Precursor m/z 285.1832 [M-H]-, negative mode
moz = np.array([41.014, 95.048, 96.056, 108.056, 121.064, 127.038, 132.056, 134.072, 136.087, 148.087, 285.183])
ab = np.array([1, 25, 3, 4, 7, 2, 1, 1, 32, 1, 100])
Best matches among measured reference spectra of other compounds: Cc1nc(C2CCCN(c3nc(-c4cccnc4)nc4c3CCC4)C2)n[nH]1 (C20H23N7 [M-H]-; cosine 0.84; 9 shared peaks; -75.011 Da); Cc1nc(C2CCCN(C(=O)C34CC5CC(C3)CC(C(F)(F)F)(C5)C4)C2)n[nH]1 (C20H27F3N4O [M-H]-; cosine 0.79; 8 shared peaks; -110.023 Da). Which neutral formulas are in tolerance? C15H22N6 (-0.4 ppm), C14H26N2O4 (+4.3 ppm), C12H23FN6O (-4.4 ppm); 4 CHNOPSFCl formulas within 5 ppm. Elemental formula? C15H22N6. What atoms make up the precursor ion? C15H21N6-. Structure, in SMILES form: CC(C)c1cc(N2CCCC(c3n[nH]c(C)n3)C2)ncn1. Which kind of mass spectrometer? Orbitrap ID-X. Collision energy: stepped or merged NCE 20/60.
